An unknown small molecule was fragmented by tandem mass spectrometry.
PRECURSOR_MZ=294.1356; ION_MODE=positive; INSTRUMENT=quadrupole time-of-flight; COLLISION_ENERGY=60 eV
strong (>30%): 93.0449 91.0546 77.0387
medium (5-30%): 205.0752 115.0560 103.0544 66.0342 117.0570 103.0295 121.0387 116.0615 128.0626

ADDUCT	[M+H]+
FORMULA	C16H15N5O
SMILES	c1cccc(C2(CNC(=O)c3cccn4nnnc34)CC2)c1
